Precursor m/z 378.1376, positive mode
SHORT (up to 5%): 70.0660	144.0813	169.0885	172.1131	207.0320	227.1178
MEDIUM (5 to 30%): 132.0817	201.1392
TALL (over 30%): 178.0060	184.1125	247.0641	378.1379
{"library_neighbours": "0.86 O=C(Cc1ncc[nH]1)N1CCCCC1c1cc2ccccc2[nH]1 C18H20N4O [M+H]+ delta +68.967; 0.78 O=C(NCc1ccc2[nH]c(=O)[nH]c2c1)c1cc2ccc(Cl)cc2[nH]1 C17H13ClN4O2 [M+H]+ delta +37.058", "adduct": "[M+H]+", "formula": "C22H20ClN3O", "precursor_ion": "C22H21ClN3O+", "smiles": "Cn1cc(C2CCN(C(=O)c3[nH]c4ccccc4c3Cl)C2)c2ccccc21", "instrument": "Bruker timsTOF Pro 2", "collision_energy": "20 eV", "ccs": "184.8"}
